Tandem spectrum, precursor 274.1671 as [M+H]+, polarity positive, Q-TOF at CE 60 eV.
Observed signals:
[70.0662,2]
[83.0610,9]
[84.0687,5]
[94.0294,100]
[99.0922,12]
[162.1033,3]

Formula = C14H19N5O
Smiles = CN1CCN(C(=O)c2cc[nH]c2)CC1c1nccn1C
